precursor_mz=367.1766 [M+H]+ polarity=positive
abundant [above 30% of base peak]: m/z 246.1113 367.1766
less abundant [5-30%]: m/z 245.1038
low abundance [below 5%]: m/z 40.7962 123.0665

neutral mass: 366.1692
candidate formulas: C20H22N4O3 (+0.4 ppm), C17H23FN4O4 (-2.8 ppm), C15H31ClN4S2 (+4.0 ppm), C19H26O7 (+4.0 ppm); 33 CHNOPSFCl formulas within 5 ppm
formula: C20H22N4O3
fragments: 245.1038 C12H13N4O2+, 123.0665 C5H7N4+
smiles: COc1ccc(COc2ccc(Cc3cnc(N)nc3N)cc2OC)cc1
instrument: Orbitrap ID-X
collision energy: NCE 20%
